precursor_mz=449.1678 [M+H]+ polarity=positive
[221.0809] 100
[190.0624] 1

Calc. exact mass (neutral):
448.1610
What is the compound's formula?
C23H23F3N2O4
Product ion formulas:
221.0809 C12H13O4+
Annotated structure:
COc1cc(C=CC(=O)NCCn2c(C(F)(F)F)cc3ccccc32)cc(OC)c1OC
What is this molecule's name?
TG6-10-1
MS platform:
Orbitrap ID-X
CE:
NCE 20
